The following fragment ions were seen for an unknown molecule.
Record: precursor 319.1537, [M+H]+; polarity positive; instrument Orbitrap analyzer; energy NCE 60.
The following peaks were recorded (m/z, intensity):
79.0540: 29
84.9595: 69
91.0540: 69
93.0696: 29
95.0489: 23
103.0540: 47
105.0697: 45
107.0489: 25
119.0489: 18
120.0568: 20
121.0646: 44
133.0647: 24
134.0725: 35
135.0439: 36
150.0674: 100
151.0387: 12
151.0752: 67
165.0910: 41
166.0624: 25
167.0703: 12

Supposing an [M+H]+ ion, M works out to 319.1537 - 1.0073 = 318.1464 Da.
22 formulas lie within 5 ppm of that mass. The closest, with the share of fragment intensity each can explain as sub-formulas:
C16H24F2O2S -0.3 ppm, 91%
C18H22O5 -0.9 ppm, 91%
C12H23N4O4P +2.3 ppm, 91%
Fragment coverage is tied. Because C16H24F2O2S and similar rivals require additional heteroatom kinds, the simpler C18H22O5 is chosen (-0.9 ppm; RDBE 8).
My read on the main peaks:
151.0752 C9H11O2+, loss of C9H12O3
150.0674 C9H10O2+, loss of C9H13O3
105.0697 C8H9+, loss of C10H14O5
103.0540 C8H7+, loss of C10H16O5
91.0540 C7H7+, loss of C11H16O5; benzyl/tropylium
Proposed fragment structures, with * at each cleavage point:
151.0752 *Cc1ccc(OC)c(OC)c1
150.0674 *Cc1ccc(OC)c(OC)c1
Hit: Chrysotoxine, C18H22O5, COc1ccc(CCc2cc(OC)c(O)c(OC)c2)cc1OC
NP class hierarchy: Shikimates and Phenylpropanoids; Stilbenoids
